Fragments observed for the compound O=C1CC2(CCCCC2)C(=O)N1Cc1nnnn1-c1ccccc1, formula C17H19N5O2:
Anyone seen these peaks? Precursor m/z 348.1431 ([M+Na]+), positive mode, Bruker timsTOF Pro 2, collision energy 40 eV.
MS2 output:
109.066 | 82
136.077 | 999
142.077 | 81
144.105 | 94
168.083 | 86
194.071 | 76
215.120 | 97
260.146 | 94
CCS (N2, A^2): 187.2
